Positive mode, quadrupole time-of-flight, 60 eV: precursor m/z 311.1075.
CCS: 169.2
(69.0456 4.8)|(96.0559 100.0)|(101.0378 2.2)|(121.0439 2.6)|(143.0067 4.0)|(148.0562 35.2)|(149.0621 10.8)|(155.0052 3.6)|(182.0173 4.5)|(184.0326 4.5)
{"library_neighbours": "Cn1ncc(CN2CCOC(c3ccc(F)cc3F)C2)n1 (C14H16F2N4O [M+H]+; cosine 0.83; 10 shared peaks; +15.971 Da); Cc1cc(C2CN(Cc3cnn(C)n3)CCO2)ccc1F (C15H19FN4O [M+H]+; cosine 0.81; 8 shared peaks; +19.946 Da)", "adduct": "[M+H]+", "neutral_mass": "310.0997", "formula": "C14H16ClFN4O", "fragments": "184.0326 C9H8ClFN+; 182.0173 C9H6ClFN+; 148.0562 C9H7FN+; 143.0067 C7H5ClF+; 96.0559 C4H6N3+", "smiles": "Cn1ncc(CN2CCOC(c3ccc(F)cc3Cl)C2)n1"}
